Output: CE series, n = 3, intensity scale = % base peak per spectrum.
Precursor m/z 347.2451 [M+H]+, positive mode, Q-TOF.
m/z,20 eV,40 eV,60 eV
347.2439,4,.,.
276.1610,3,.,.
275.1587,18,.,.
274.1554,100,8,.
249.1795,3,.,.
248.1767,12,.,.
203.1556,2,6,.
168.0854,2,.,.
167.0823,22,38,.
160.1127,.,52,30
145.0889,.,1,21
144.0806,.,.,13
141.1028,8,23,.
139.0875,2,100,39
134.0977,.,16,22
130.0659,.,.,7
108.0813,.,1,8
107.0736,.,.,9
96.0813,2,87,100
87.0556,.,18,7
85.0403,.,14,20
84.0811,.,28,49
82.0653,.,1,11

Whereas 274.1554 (C15H20N3O2+) is the most intense fragment under gentle conditions, 96.0813 (C6H10N+) prevails under harsh ones.
FRAGMENTS	274.1554 C15H20N3O2+; 248.1767 C14H22N3O+; 167.0823 C8H11N2O2+; 160.1127 C11H14N+; 145.0889 C10H11N+; 144.0806 C10H10N+; 141.1028 C7H13N2O+; 139.0875 C7H11N2O+
FORMULA	C19H30N4O2
NAME	3-tert-butyl-1-(2-{4-[(4-methylphenyl)amino]piperidin-1-yl}acetyl)urea
SMILES	N(c1ccc(C)cc1)C1CCN(CC(=O)NC(=O)NC(C)(C)C)CC1
